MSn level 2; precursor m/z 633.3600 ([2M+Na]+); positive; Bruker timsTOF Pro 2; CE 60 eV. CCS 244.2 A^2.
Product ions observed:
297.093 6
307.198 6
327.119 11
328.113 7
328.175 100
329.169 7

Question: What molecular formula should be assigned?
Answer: C15H23N5O2
Question: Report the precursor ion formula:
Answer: C30H46N10NaO4+
Question: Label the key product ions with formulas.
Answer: 328.175 C15H23N5NaO2+
